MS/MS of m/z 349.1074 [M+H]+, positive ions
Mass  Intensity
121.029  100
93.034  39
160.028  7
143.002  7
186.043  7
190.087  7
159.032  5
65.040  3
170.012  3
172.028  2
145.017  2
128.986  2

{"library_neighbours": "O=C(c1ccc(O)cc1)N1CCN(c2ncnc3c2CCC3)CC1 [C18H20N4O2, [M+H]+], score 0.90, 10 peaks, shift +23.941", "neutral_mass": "348.0989", "formula": "C16H17ClN4O3", "fragments": "186.043 C7H9ClN3O+; 160.028 C5H7ClN3O+; 143.002 C5H4ClN2O+; 121.029 C7H5O2+; 93.034 C6H5O+", "rdbe": "10", "groups": "amide, phenol, methoxy, benzene ring, piperazine, pyrimidine, aryl chloride", "smiles": "COc1ncc(Cl)c(N2CCN(C(=O)c3ccc(O)cc3)CC2)n1", "instrument": "Bruker timsTOF Pro 2", "collision_energy": "60 eV", "ccs": "178.8"}
